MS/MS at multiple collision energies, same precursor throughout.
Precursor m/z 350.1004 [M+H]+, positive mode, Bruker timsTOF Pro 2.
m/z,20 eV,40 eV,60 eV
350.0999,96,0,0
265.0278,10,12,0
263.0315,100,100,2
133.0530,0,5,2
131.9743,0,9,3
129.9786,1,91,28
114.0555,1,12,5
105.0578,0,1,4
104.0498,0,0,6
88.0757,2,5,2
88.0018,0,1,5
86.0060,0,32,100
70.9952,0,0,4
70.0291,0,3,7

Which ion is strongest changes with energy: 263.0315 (C12H11N2OS2+) at the low end, 86.0060 (C3H4NS+) at the high end.
Fragments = 263.0315 C12H11N2OS2+, 129.9786 C4H4NS2+, 114.0555 C5H8NO2+, 86.0060 C3H4NS+
Formula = C16H19N3O2S2
Smiles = Cc1csc(Sc2ccc(NC(=O)N3CCOCC3)c(C)c2)n1
Name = N-{2-methyl-4-[(4-methyl-1,3-thiazol-2-yl)sulfanyl]phenyl}morpholine-4-carboxamide
